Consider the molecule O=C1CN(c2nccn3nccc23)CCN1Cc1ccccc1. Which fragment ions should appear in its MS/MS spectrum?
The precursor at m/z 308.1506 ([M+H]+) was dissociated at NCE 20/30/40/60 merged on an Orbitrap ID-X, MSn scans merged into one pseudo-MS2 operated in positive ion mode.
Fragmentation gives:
Big peaks [>30%]: m/z 91.0541 134.0961 65.0385
Mid-size peaks [5-30%]: m/z 308.1505 161.0821
Small peaks [<5%]: m/z 175.0978 147.0664 51.0230
